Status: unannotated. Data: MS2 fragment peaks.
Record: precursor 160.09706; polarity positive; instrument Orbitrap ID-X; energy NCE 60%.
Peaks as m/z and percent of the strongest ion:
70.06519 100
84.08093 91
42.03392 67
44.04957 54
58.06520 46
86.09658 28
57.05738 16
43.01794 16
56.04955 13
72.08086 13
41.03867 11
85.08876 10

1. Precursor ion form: [M+H]+
2. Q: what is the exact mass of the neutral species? 159.0895
3. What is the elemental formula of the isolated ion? C7H14NO3+
4. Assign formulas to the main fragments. 86.09658 C5H12N+, 84.08093 C5H10N+, 70.06519 C4H8N+, 58.06520 C3H8N+, 57.05738 C3H7N+, 44.04957 C2H6N+, 43.01794 C2H3O+, 42.03392 C2H4N+
5. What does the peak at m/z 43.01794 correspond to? C2H3O+
6. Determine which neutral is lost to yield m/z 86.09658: C2H2O3
7. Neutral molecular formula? C7H13NO3
8. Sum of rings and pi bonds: 2
9. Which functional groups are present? carboxylic acid; tertiary amine; morpholine
10. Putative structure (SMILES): CC1CN(C)CC(C(=O)O)O1
